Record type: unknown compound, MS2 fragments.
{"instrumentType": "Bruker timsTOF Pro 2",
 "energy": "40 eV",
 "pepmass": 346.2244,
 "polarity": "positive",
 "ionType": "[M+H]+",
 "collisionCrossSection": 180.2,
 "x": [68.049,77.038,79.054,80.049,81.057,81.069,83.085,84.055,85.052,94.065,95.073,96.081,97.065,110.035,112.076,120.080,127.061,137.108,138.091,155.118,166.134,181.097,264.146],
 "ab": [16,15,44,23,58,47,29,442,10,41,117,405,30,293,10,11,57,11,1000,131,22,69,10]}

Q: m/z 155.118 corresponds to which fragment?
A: C8H15N2O+
Q: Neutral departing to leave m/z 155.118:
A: C10H13N3O
Q: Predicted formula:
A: C18H27N5O2
Q: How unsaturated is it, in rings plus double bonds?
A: 8
Q: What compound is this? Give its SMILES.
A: Cc1noc(C)c1CC(C)NC(=O)Nc1ccnn1C1CCCCC1
